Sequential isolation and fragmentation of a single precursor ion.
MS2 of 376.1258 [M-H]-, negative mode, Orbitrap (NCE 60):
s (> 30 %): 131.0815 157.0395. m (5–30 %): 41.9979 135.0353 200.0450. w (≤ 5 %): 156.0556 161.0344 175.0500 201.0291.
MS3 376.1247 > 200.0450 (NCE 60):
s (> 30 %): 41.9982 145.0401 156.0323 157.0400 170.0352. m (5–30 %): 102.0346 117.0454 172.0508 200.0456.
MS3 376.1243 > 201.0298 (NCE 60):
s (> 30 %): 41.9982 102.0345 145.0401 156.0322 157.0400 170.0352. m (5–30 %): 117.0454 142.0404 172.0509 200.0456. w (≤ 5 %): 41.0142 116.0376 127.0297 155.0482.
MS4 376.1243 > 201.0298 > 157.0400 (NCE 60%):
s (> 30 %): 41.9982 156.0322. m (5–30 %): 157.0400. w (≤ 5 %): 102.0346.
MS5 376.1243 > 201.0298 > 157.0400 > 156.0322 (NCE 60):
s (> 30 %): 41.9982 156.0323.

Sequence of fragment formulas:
C16H18N5O6- -(C6H12N2O4)-> C10H6N3O2-
C16H18N5O6- -(C6H13N3O3)-> C10H5N2O3- -(CO2)-> C9H5N2O- -(H)-> C9H4N2O-
Candidate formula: C16H19N5O6
Which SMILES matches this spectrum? NC(=O)NCCCC(NC(=O)Cn1c(=O)[nH]c2ccccc2c1=O)C(=O)O
